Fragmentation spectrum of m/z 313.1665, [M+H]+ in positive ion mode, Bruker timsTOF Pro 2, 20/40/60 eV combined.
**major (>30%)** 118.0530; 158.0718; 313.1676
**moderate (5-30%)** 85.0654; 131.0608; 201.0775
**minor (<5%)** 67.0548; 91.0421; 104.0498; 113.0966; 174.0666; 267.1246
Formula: C17H20N4O2
Resolved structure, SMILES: CCOC1(c2nc(Cn3cnc4ccccc43)no2)CCCC1
Best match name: 1-{[5-(1-ethoxycyclopentyl)-1,2,4-oxadiazol-3-yl]methyl}-1H-1,3-benzodiazole
